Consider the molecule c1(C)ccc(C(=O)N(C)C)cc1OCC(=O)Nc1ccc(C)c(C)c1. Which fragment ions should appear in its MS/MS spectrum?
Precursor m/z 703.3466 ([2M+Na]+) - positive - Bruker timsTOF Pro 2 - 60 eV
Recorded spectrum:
large (>30%): 163.112 363.168
medium (5-30%): 121.065 158.118 290.116
small (<5%): 156.103 184.098
